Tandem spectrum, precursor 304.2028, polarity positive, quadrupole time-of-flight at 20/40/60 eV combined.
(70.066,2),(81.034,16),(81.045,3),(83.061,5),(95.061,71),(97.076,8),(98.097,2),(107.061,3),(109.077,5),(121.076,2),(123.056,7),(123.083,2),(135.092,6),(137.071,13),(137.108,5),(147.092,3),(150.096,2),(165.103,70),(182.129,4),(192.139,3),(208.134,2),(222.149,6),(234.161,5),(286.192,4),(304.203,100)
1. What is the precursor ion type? [M+H]+
2. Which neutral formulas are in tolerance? C10H25N9S (+0.5 ppm), C14H26FN3O3 (-1.0 ppm), C17H25N3O2 (+2.8 ppm); 11 CHNOPSFCl formulas within 10 ppm
3. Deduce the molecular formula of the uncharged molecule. C17H25N3O2
4. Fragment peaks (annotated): 222.149 C13H20NO2+, 165.103 C9H13N2O+, 137.071 C7H9N2O+, 135.092 C8H11N2+, 123.056 C6H7N2O+, 97.076 C5H9N2+, 95.061 C5H7N2+, 81.034 C5H5O+
5. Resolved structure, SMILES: CC(CCc1ccco1)NC1CCCOC1c1nccn1C
